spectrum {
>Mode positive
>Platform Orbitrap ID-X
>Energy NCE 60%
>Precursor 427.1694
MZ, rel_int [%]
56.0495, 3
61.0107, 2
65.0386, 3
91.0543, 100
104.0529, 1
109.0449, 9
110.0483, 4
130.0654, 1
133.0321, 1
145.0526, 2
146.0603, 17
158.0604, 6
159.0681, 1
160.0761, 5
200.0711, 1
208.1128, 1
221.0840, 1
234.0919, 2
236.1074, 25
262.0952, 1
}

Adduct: [M+H]+
Formula: C23H26N2O4S
Class: Organic acids and derivatives > Carboxylic acids and derivatives > Amino acids, peptides, and analogues
Smiles: CSCCC(NC(=O)CCn1ccc2ccc(OCc3ccccc3)cc21)C(=O)O
